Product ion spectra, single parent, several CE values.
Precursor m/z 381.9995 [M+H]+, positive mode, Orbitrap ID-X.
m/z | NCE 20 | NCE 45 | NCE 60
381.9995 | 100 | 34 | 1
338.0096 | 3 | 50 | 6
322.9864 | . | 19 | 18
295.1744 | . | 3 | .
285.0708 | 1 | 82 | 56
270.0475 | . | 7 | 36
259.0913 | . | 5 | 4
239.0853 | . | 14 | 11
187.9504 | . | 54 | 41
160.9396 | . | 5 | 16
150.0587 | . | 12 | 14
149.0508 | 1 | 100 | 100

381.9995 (C15H11BrF2N3O2+) rules the low-energy spectrum, and 149.0508 (C8H6FN2+) rules the high-energy one.
Q: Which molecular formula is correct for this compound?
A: C15H10BrF2N3O2
Q: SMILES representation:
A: Cn1cnc2c(F)c(Nc3ccc(Br)cc3F)c(C(=O)O)cc21
